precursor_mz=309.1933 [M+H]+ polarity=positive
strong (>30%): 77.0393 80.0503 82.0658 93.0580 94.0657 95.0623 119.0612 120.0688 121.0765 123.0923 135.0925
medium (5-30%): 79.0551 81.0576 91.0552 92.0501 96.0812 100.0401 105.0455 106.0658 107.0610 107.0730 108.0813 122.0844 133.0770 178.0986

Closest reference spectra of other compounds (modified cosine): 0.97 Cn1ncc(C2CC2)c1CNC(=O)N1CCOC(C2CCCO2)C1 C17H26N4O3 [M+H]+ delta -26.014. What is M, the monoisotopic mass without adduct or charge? 308.1848. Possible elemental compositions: C15H24N4O3 (+3.8 ppm), C12H28N4O3S (-7.1 ppm), C9H25N8O2P (+7.2 ppm), C14H28O7 (+8.2 ppm), C20H24N2O (-9.2 ppm); 15 CHNOPSFCl formulas within 10 ppm. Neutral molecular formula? C15H24N4O3. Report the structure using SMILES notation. COC1CC(CO)N(C(=O)NCc2c(C3CC3)cnn2C)C1. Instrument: Bruker timsTOF Pro 2. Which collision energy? 60 eV. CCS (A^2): 171.3.
